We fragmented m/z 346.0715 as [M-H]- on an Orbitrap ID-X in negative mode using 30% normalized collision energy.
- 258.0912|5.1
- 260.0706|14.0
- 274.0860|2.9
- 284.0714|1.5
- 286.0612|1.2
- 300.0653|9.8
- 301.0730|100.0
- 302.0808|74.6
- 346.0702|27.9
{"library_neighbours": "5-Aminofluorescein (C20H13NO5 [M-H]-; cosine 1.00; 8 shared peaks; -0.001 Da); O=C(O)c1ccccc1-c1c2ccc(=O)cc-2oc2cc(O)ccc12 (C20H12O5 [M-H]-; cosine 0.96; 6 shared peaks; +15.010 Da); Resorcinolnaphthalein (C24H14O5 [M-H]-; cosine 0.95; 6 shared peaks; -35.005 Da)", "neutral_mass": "347.0794", "formula": "C20H13NO5", "fragments": "302.0808 C19H12NO3-, 301.0730 C19H11NO3-, 300.0653 C19H10NO3-, 258.0912 C18H12NO-", "groups": "lactone, phenol, aniline nitrogen, benzene ring", "smiles": "Nc1ccc2c(c1)C1(OC2=O)c2ccc(O)cc2Oc2cc(O)ccc21", "name": "6-Aminofluorescein"}
